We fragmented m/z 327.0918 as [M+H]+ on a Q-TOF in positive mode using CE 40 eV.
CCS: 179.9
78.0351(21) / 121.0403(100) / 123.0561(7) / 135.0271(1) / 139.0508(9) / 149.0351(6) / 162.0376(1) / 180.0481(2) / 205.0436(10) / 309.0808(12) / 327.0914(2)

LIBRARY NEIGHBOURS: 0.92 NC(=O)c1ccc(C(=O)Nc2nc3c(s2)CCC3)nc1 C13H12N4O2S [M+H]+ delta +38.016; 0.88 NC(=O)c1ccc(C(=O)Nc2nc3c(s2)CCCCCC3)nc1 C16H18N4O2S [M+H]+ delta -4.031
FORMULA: C16H14N4O2S
PRECURSOR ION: C16H15N4O2S+
FRAGMENTS: 309.0808 C16H13N4OS+, 121.0403 C6H5N2O+, 78.0351 C5H4N+
NEUTRAL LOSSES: H2O (water) to 309.0808
RDBE: 12
SMILES: c1(CC)ccc2nc(NC(=O)c3ccc(C(N)=O)cn3)sc2c1
NAME: N2-(6-ethyl-1,3-benzothiazol-2-yl)pyridine-2,5-dicarboxamide
